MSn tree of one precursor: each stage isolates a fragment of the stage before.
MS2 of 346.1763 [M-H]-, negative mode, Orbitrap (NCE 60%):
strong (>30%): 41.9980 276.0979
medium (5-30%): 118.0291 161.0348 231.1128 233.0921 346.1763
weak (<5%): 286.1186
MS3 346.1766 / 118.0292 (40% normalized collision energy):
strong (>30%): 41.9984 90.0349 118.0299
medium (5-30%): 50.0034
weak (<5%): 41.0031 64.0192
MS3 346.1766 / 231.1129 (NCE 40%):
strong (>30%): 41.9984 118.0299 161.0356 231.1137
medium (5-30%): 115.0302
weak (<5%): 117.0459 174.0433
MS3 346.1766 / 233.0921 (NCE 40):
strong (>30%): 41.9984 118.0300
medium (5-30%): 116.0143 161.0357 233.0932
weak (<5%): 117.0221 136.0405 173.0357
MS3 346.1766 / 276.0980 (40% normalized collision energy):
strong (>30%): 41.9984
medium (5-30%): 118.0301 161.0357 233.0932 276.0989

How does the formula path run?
C18H24N3O4-, minus C5H9NO2 gives C13H15N2O2-
C18H24N3O4-, minus C6H11NO gives C12H13N2O3-
C18H24N3O4-, minus C5H10 gives C13H14N3O4-
{"formula": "C18H25N3O4", "smiles": "c1(C(=O)NCCCOC)ccc2c(=O)n(CCCCC)c(=O)[nH]c2c1", "name": "N-(3-methoxypropyl)-2,4-dioxo-3-pentyl-1,2,3,4-tetrahydroquinazoline-7-carboxamide"}
